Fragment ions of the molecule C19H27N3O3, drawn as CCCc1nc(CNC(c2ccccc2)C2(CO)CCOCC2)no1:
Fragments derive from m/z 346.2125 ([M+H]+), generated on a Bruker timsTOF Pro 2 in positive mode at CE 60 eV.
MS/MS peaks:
<peaks>
* 77.039 -> 0.05
* 79.054 -> 0.05
* 81.070 -> 0.03
* 83.049 -> 0.08
* 91.054 -> 1.00
* 103.055 -> 0.03
* 105.070 -> 0.07
* 109.065 -> 0.04
* 115.054 -> 0.18
* 117.070 -> 0.10
* 127.054 -> 0.08
* 128.062 -> 0.37
* 129.070 -> 0.35
* 131.085 -> 0.07
* 141.070 -> 0.17
* 142.077 -> 0.15
* 153.070 -> 0.06
* 154.077 -> 0.06
</peaks>
Collision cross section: 186.8
